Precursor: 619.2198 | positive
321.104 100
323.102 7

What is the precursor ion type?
[2M+Na]+
Top-ranked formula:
C14H19FN2O2S
Precursor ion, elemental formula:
C28H38F2N4NaO4S2+
Count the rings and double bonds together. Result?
6
MS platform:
Bruker timsTOF Pro 2
CE:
stepped 20/40/60 eV
CCS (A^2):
245.2
